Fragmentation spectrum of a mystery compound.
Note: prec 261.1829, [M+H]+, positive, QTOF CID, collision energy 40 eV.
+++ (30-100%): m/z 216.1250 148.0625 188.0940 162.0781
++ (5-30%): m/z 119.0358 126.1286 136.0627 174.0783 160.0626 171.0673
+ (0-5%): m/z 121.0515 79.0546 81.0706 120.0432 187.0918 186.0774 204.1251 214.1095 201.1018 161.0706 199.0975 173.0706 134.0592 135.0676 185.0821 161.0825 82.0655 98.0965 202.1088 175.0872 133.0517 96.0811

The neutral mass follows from [M+H]+ as 261.1829 - 1.0073 = 260.1756 Da.
Exam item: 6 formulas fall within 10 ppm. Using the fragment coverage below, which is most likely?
C10H21FN6O -1.8 ppm, 7%
C13H20N6 +2.6 ppm, 94%
C12H25ClN4 -4.4 ppm, 6%
C12H24N2O4 +7.7 ppm, 6%
Fragments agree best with C13H20N6, which has 7 rings plus double bonds and a +2.6 ppm error.
Going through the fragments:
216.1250 C11H14N5+, loss of dimethylamine or ethylamine (C2H7N)
188.0940 C9H10N5+, loss of C4H11N
162.0781 C7H8N5+, loss of C6H13N
148.0625 C6H6N5+, loss of C7H15N
136.0627 C5H6N5+, loss of C8H15N
126.1286 C8H16N+, loss of C5H5N5
119.0358 C5H3N4+, loss of C8H18N2
Which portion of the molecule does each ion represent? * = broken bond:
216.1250 *CC1CCN(c2ncnc3[nH]ncc23)CC1
188.0940 *CCN(CC*)c1ncnc2[nH]ncc12
136.0627 *N(*)c1ncnc2[nH]ncc12
126.1286 *CCC(CC*)CN(C)C
Here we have dimethyl[(1-{1H-pyrazolo[3,4-d]pyrimidin-4-yl}piperidin-4-yl)methyl]amine, C13H20N6, whose SMILES is C1CC(CN(C)C)CCN1c1ncnc2[nH]ncc12.
